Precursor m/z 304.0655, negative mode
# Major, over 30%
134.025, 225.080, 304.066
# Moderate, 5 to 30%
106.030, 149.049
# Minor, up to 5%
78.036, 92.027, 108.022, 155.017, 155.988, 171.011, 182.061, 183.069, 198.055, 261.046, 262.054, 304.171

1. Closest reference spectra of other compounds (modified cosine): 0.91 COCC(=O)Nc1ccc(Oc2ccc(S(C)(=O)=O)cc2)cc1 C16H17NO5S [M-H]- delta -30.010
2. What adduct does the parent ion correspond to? [M-H]-
3. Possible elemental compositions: C9H21Cl2N3O2S (-1.2 ppm), C15H15NO4S (+2.0 ppm), C10H10F3N5O3 (-2.6 ppm), C15H12FNO5 (+9.3 ppm), C10H13F2N5O2S (-9.9 ppm); 54 CHNOPSFCl formulas within 10 ppm
4. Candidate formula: C15H15NO4S
5. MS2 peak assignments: 225.080 C14H11NO2-; 183.069 C12H9NO-; 182.061 C12H8NO-; 149.049 C8H7NO2-; 134.025 C7H4NO2-; 106.030 C6H4NO-; 78.036 C5H4N-
6. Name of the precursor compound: N-[4-(4-methanesulfonylphenoxy)phenyl]acetamide
7. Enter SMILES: CC(=O)Nc1ccc(Oc2ccc(S(C)(=O)=O)cc2)cc1
8. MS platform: Bruker timsTOF Pro 2
9. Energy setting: stepped 20/40/60 eV
10. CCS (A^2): 178.6
